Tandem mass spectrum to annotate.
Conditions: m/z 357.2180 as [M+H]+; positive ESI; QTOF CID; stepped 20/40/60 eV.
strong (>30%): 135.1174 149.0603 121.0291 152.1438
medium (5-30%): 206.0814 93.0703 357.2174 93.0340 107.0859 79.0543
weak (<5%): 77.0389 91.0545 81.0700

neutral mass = 356.2100
fragments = 149.0603 C9H9O2+; 135.1174 C10H15+; 121.0291 C7H5O2+
formula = C21H28N2O3
name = N-(adamantan-1-yl)-2-[(4-ethoxyphenyl)formamido]acetamide
smiles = CCOc1ccc(C(=O)NCC(=O)NC23CC4CC(CC(C4)C2)C3)cc1
